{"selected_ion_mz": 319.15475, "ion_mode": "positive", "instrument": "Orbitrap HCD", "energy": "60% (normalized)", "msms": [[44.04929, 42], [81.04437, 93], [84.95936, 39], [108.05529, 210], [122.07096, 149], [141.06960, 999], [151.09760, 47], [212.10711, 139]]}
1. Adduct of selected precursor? [M+H]+
2. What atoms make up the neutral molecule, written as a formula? C19H18N4O
3. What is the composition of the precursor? C19H19N4O+
4. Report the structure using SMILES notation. C(=O)(Cc1cccc2ccccc12)NCCn1ccn2nccc12
